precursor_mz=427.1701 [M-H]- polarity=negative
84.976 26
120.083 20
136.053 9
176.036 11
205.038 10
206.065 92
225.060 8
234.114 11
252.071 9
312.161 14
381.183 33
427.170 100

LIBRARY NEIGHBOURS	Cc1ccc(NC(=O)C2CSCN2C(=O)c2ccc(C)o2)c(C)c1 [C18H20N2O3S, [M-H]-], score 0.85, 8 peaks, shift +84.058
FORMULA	C23H28N2O4S
SMILES	S1CC(C(=O)Nc2ccc(C)c(C)c2)N(C(=O)c2ccc(OC(C)C)c(OC)c2)C1
INSTRUMENT	Bruker timsTOF Pro 2
COLLISION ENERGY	20/40/60 eV combined
CCS	208.9
